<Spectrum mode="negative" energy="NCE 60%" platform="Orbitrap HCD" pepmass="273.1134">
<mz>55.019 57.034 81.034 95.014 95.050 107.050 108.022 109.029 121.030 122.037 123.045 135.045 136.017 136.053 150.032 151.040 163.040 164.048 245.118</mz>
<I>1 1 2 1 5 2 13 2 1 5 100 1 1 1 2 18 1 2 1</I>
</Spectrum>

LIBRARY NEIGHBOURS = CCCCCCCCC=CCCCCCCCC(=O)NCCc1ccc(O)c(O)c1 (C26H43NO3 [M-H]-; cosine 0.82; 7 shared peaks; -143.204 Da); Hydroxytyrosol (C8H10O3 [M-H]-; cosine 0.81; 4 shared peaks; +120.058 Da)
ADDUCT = [M-H]-
FORMULA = C16H18O4
FRAGMENTS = 151.040 C8H7O3-; 123.045 C7H7O2-; 122.037 C7H6O2-; 108.022 C6H4O2-; 95.050 C6H7O-
SMILES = C1=CC2CCC(=O)CC23C(=O)C(O)=C(C)C(=O)C3C1C
